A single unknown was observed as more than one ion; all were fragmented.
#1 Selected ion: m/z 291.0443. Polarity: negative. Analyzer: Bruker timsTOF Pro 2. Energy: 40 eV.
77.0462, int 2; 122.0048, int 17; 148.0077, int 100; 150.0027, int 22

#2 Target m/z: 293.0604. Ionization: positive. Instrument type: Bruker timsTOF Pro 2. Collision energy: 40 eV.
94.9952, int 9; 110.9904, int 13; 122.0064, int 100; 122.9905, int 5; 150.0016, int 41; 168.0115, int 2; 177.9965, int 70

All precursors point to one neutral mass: 292.0516 from 291.0443 as [M-H]-, 292.0531 from 293.0604 as [M+H]+.
Neutral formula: C13H12N2O4S. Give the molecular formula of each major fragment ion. from the [M+H]+ precursor, 177.9965 C8H4NO2S+, 150.0016 C7H4NOS+, 122.0064 C6H4NS+. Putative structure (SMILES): O=C(O)C1CCCN1C(=O)c1ncoc1-c1cccs1.
